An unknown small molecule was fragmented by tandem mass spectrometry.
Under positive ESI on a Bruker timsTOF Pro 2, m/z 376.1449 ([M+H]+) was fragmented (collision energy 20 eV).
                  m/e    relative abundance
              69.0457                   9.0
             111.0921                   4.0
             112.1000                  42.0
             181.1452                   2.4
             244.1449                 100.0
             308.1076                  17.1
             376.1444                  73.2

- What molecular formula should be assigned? C17H21N5O3S
- Give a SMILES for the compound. CCN1CCN(S(=O)(=O)Cc2noc3ccccc23)CC1c1ncc[nH]1
